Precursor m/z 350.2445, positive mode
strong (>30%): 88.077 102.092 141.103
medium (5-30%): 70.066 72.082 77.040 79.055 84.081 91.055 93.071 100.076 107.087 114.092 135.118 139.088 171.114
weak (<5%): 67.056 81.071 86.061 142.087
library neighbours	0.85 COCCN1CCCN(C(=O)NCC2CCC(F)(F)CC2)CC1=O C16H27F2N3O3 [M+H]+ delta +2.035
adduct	[M+H]+
neutral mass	349.2365
candidate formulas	C19H31N3O3 (+2.0 ppm), C18H36ClNO3 (-3.3 ppm), C14H32ClN7O (+4.4 ppm), C19H31F4N (-5.8 ppm), C24H31NO (-9.6 ppm); 17 CHNOPSFCl formulas within 10 ppm
formula	C19H31N3O3
fragments	171.114 C8H15N2O2+; 141.103 C7H13N2O+; 107.087 C8H11+; 102.092 C5H12NO+; 93.071 C7H9+; 88.077 C4H10NO+; 77.040 C6H5+; 70.066 C4H8N+
smiles	N1(CCOC)CCCN(C(=O)NC2CC3CC2C2CCCC32)CC1=O
name	4-(2-methoxyethyl)-3-oxo-N-{tricyclo[5.2.1.0,2,6]decan-8-yl}-1,4-diazepane-1-carboxamide
instrument	Bruker timsTOF Pro 2
collision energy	60 eV
ccs	183.4
